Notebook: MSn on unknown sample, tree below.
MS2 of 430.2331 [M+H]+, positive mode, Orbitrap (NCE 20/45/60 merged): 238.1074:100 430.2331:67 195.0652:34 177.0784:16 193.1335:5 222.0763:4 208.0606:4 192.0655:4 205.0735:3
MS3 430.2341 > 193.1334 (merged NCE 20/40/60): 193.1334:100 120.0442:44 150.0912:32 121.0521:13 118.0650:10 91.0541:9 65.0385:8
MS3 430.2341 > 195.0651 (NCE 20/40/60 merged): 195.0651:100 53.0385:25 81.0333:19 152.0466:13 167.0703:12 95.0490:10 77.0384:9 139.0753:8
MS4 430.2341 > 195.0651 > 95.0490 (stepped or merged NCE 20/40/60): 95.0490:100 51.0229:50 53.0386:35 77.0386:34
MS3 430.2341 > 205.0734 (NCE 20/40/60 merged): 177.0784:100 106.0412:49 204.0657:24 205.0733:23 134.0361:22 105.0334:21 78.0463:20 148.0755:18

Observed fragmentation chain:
C23H32N3O5+ -(C12H15NO4)-> C11H17N2O+
C23H32N3O5+ -(C13H21N3O)-> C10H11O4+ -(C4H4O3)-> C6H7O+
C23H32N3O5+ -(C12H21N2O2)-> C11H11NO3+
Which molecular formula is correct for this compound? C23H31N3O5. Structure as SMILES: C1CN(CCNC(=O)c2cc(OC)c(OC)c(OC)c2)CCN1c1ccccc1OC.
